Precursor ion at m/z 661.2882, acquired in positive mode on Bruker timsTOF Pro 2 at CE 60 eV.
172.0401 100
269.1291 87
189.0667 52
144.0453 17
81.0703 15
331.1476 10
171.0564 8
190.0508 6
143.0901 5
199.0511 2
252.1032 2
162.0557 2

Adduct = [2M+H]+
Neutral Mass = 330.1402
Formula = C18H22N2O2S
Precursor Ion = C36H45N4O4S2+
Name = N-[3-(ethylsulfanyl)cyclohexyl]-1-oxo-1,2-dihydroisoquinoline-3-carboxamide
Smiles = CCSC1CCCC(NC(=O)c2cc3ccccc3c(=O)[nH]2)C1
